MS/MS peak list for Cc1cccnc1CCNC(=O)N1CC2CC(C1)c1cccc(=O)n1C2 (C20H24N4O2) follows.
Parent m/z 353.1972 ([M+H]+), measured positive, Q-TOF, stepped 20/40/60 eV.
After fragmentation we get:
92.051 8 C6H6N+
107.074 2 C7H9N+
120.082 70 C8H10N+
146.061 3 C9H8NO+
148.077 15 C9H10NO+
160.077 4 C10H10NO+
163.088 100 C9H11N2O+
174.092 2 C11H12NO+
191.119 95 C11H15N2O+
217.098 3 C12H13N2O2+
353.199 82 C20H25N4O2+
